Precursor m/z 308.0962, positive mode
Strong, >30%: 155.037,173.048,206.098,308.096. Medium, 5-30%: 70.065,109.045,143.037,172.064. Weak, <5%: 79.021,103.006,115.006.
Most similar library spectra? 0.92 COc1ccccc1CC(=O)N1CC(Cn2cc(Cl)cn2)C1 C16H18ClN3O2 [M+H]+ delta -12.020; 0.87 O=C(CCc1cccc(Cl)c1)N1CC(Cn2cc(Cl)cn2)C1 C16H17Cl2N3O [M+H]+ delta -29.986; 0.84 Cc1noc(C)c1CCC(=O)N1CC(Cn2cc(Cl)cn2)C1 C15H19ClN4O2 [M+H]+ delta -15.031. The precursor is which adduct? [M+H]+. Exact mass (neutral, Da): 307.0888. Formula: C15H15ClFN3O. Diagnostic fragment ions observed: 109.045 = fluorobenzyl. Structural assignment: O=C(Cc1ccc(F)cc1)N1CC(Cn2cc(Cl)cn2)C1. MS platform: Orbitrap ID-X. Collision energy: NCE 30.
